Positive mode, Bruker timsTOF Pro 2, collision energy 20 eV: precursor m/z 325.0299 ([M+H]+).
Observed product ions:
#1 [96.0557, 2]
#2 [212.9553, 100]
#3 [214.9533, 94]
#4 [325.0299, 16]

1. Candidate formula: C12H13BrN4O2
2. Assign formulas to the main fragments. 212.9553 C8H6BrO2+
3. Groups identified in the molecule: amide, methoxy, benzene ring, aryl bromide
4. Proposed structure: n1cnc(CNC(=O)c2ccc(OC)c(Br)c2)n1C
